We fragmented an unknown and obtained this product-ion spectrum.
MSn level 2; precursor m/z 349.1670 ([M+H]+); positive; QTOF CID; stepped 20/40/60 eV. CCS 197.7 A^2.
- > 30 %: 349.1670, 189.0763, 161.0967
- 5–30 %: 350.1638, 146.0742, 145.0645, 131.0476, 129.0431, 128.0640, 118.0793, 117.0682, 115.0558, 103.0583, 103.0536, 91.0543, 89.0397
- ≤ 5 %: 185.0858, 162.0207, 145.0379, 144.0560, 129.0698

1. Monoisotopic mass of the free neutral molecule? 348.1586
2. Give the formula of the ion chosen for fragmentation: C20H21N4O2+
3. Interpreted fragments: 189.0763 C9H9N4O+; 161.0967 C11H13O+; 145.0645 C10H9O+; 131.0476 C9H7O+; 128.0640 C10H8+; 118.0793 C9H10+; 103.0536 C8H7+; 89.0397 C7H5+
4. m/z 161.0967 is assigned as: C11H13O+
5. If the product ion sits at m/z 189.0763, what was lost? C11H12O
6. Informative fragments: 91.0543 = benzyl/tropylium
7. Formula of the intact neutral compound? C20H20N4O2
8. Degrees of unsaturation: 13
9. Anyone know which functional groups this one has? amide, methoxy, benzene ring
10. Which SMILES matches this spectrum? COc1ccc(C(NC(=O)c2cccc(-n3cncn3)c2)C2CC2)cc1
